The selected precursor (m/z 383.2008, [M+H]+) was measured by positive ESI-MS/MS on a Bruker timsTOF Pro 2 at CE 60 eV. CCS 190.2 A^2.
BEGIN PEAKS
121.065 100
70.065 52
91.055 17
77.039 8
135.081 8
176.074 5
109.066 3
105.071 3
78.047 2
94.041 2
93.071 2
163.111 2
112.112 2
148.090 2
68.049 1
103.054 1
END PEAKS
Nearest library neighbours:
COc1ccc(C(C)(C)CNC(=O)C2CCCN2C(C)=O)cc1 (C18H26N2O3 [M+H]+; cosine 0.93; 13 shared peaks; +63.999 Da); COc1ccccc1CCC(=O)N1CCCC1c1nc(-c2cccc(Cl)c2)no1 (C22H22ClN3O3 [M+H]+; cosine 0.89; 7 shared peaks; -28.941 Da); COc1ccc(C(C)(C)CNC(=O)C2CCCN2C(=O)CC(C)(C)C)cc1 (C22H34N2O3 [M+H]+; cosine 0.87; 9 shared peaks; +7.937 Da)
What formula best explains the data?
C19H30N2O4S
Write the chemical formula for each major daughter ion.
121.065 C8H9O+; 91.055 C7H7+; 70.065 C4H8N+
Characteristic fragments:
77.039 = phenyl, 70.065 = pyrrolinium (proline/pyrrolidine immonium)
Annotation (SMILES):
CCCS(=O)(=O)N1CCCC1C(=O)NCC(C)(C)c1ccc(OC)cc1
